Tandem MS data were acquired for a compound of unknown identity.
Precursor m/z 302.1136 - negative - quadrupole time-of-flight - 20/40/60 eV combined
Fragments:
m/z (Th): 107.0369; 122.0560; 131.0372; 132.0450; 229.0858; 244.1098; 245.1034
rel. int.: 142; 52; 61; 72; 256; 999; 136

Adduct [M-H]- -> M = 302.1136 + 1.0073 = 303.1209 Da
Accurate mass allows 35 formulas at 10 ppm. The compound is C15H17N3O4 (-3.4 ppm, 9 rings plus double bonds).
Sub-formulas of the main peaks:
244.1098 C13H14N3O2-, loss of C2H2O2
132.0450 C8H6NO-, loss of C7H10N2O3
Correct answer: CCc1cc(C(=O)N(C)c2ccc(OCC(=O)O)cc2)n[nH]1 with formula C15H17N3O4
